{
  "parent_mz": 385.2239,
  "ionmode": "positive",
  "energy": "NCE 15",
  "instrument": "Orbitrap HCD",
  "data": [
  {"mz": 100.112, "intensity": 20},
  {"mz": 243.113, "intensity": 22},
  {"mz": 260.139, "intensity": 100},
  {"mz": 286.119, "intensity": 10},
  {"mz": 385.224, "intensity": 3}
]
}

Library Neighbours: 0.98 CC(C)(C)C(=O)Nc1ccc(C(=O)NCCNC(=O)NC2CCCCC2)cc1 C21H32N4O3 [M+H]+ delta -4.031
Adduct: [M+H]+
Formula: C21H28N4O3
Precursor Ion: C21H29N4O3+
Fragments: 260.139 C14H18N3O2+, 243.113 C14H15N2O2+, 100.112 C6H14N+
Smiles: CCOc1ccc(-c2ccc(=O)n(CCNC(=O)NC3CCCCC3)n2)cc1
